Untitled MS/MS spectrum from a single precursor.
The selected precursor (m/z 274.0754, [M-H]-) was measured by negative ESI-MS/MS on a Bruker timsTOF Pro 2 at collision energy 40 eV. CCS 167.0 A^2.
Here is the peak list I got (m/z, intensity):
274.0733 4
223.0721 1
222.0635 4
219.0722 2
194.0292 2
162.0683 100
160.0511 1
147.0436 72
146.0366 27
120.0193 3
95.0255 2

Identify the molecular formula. C14H14ClN3O
Resolved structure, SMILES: CC(C)c1ncc(NC(=O)c2ccccc2Cl)cn1
